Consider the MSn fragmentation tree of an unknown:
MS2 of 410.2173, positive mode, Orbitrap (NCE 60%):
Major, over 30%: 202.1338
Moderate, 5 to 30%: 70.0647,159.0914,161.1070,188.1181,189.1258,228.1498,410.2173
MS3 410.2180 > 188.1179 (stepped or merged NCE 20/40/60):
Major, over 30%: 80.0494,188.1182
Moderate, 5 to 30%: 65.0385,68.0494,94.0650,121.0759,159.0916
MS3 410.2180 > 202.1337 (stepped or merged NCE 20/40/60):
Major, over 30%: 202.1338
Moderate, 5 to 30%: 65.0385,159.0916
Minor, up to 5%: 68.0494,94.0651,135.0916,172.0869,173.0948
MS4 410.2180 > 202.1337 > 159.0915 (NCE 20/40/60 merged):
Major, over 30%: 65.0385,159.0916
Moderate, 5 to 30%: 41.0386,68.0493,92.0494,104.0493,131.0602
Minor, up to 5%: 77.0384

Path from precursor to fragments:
C20H27F3N5O+ -(C9H13F3N2O)-> C11H14N3+
C20H27F3N5O+ -(C8H11F3N2O)-> C12H16N3+ -(C2H5N)-> C10H11N2+
Q: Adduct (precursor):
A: [M+H]+
Q: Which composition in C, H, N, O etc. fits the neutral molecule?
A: C20H26F3N5O
Q: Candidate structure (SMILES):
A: C1CN(C2CCN(CC(F)(F)F)C2=O)CCN1c1nc(C2CC2)nc2c1CCC2
